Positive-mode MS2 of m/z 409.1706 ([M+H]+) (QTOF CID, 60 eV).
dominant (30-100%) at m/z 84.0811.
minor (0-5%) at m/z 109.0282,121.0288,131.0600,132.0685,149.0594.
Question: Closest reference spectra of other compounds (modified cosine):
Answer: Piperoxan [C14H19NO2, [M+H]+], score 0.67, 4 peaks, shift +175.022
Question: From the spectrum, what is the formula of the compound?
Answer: C22H24N4O2S
Question: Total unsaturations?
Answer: 13
Question: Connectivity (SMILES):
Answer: C1(CSc2nnc(CN3CCCC3)n2-c2ccccc2)COc2ccccc2O1
